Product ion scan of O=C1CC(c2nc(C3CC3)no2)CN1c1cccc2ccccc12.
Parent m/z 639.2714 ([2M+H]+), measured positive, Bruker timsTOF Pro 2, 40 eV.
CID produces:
320.141 100 C19H18N3O2+
156.082 12 C11H10N+
210.092 6 C14H12NO+
236.072 2
